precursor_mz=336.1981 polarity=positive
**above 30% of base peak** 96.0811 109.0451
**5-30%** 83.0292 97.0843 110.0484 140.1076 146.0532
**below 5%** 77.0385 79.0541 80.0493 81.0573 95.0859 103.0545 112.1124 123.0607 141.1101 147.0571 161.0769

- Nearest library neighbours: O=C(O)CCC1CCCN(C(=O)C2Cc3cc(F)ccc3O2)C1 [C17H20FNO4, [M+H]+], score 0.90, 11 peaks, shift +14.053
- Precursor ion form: [M+H]+
- Candidate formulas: C11H25N7O5 (-2.7 ppm), C19H29NO2S (-3.2 ppm), C19H26FNO3 (+3.4 ppm), C17H28F3NS (+4.1 ppm), C13H27FN5O2P (+6.5 ppm); 22 CHNOPSFCl formulas within 10 ppm
- Molecular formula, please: C19H26FNO3
- Do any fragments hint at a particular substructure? 109.0451 = fluorobenzyl
- Structural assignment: CC(CC(=O)N1CCCC(CCC(=O)O)C1)Cc1cccc(F)c1
- Which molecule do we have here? 3-{1-[4-(3-fluorophenyl)-3-methylbutanoyl]piperidin-3-yl}propanoic acid
- Which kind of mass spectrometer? Bruker timsTOF Pro 2
- Collision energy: 60 eV
- CCS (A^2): 174.8
